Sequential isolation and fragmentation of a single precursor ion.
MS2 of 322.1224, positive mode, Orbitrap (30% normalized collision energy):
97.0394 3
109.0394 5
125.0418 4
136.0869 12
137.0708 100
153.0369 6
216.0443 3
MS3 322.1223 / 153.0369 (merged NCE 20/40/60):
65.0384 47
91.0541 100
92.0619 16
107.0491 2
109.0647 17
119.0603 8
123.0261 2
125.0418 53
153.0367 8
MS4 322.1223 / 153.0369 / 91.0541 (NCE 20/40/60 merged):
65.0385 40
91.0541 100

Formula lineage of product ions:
C15H20N3O3S+, minus C7H11N3O2 gives C8H9OS+, minus CH2OS gives C7H7+
Which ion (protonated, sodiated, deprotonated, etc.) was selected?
[M+H]+
Molecular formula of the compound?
C15H19N3O3S
Proposed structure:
Cc1ccc(S(=O)(=O)NCCCn2ncccc2=O)c(C)c1
